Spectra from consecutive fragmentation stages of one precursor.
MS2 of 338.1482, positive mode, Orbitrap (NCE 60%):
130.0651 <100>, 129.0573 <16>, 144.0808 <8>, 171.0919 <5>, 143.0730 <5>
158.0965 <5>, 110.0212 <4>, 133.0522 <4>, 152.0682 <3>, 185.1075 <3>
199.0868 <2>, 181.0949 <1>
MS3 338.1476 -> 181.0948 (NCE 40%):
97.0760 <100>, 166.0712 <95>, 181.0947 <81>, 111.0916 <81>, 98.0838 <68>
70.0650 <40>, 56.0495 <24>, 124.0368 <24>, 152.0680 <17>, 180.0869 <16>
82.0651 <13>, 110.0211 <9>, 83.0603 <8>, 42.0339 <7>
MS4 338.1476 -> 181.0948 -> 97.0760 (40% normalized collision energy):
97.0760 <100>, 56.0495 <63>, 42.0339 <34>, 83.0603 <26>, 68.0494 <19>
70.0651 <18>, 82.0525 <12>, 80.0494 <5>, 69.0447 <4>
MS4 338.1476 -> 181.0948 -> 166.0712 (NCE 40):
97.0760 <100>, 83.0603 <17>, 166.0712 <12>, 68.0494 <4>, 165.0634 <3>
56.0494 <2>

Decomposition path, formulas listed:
C17H19F3N3O+ -(C10H7NO)-> C7H12F3N2+ -(C2H3F3)-> C5H9N2+
C17H19F3N3O+ -(C10H7NO)-> C7H12F3N2+ -(CH3)-> C6H9F3N2+
Precursor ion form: [M+H]+. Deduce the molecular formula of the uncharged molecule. C17H18F3N3O. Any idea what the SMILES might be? c1ccc2c(C(=O)N3CCN(CC(F)(F)F)C(C)C3)ccnc2c1.
